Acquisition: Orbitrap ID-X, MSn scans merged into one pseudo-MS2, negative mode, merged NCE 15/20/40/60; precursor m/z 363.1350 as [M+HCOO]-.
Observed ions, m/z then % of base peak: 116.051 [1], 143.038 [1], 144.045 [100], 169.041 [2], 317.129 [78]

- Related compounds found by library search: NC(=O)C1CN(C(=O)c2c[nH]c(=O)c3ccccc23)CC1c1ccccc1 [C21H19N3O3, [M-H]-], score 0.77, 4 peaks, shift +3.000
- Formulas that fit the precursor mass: C20H18N2O2 (-0.1 ppm), C14H23ClF4O (-1.8 ppm), C15H18F4N2O (+4.0 ppm); 22 CHNOPSFCl formulas within 5 ppm
- What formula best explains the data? C20H18N2O2
- What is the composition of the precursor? C21H19N2O4-
- Peak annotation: 317.129 C20H17N2O2-, 144.045 C9H6NO-
- Annotation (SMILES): CC1Cc2ccccc2C1NC(=O)c1c[nH]c(=O)c2ccccc12
